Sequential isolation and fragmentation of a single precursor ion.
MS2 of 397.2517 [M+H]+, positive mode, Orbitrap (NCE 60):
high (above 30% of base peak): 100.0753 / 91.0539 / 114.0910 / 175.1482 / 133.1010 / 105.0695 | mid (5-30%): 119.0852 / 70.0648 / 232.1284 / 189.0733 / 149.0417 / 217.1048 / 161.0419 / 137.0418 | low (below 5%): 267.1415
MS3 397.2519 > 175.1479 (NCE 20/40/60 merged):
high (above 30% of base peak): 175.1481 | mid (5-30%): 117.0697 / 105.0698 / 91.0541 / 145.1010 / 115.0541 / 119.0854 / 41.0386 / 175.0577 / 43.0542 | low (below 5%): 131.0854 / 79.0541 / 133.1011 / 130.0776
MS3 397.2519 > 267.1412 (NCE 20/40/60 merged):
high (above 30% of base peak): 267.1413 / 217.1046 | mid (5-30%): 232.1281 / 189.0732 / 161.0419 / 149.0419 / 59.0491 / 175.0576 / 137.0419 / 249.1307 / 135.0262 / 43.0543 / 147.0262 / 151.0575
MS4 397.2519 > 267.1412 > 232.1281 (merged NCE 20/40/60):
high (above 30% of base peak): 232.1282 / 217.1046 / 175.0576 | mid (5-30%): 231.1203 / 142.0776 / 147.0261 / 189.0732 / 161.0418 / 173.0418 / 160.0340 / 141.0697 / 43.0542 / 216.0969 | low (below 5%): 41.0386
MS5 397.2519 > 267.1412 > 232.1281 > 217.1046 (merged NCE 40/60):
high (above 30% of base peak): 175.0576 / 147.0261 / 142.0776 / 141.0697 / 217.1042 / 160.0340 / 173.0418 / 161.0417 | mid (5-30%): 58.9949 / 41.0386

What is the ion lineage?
C21H37N2O3S+ -(C6H14N2O)-> C15H23O2S+ -(H3O2)-> C15H20S+ -(CH3)-> C14H17S+
Formula: C21H36N2O3S
Smiles: CC(C)c1cc(C(C)C)c(S(=O)(=O)NCCN2CCOCC2)c(C(C)C)c1
